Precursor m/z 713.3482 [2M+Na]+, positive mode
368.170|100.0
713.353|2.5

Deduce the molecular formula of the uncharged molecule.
C17H23N5O3
Write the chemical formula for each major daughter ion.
368.170 C17H23N5NaO3+
Instrument:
Bruker timsTOF Pro 2
CE:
20 eV
Collision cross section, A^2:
272.2
